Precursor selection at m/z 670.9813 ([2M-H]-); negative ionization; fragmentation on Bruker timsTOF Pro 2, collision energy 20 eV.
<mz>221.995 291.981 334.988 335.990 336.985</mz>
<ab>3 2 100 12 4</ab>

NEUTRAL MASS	335.9947
PRECURSOR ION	C24H15Cl2F6N4O4S2-
FORMULA	C12H8ClF3N2O2S
RDBE	8
GROUPS	amide, benzene ring, thiazole, trifluoromethyl, aryl chloride
SMILES	O=C(NCc1csc(=O)[nH]1)c1ccc(Cl)c(C(F)(F)F)c1
